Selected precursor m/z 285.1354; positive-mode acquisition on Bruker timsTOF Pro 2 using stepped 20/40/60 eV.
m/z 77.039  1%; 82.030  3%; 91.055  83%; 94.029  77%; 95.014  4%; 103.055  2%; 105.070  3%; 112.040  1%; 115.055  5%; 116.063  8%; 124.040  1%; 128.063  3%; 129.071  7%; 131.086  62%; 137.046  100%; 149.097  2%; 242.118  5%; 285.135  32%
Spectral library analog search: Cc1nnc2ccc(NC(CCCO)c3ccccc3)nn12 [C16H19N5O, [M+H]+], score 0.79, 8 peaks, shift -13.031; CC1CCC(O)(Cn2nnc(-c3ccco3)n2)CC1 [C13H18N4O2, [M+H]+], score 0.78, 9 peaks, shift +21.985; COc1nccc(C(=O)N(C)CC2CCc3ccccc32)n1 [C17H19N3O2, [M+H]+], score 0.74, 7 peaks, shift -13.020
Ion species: [M+H]+
Neutral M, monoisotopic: 284.1273
Formula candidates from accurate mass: C15H16N4O2 (+2.8 ppm), C15H24OS2 (+4.5 ppm), C12H26ClO3P (-9.5 ppm), C8H21FN6S2 (+9.9 ppm); 26 CHNOPSFCl formulas within 10 ppm
Identify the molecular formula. C15H16N4O2
Write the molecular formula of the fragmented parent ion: C15H17N4O2+
Assigned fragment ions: 137.046 C5H5N4O+, 131.086 C10H11+, 91.055 C7H7+
Suggested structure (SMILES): OC(CCc1ccccc1)Cn1nnc(-c2ccco2)n1
